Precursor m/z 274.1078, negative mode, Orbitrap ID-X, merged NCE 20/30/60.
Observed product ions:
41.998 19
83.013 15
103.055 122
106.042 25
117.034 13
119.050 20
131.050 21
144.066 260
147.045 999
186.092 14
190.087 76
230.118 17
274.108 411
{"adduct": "[M-H]-", "neutral_mass": "275.1158", "formula": "C15H17NO4", "smiles": "O=C(O)CC1CN(C(=O)C2Cc3ccccc32)CCO1", "name": "2-(4-{bicyclo[4.2.0]octa-1,3,5-triene-7-carbonyl}morpholin-2-yl)acetic acid"}
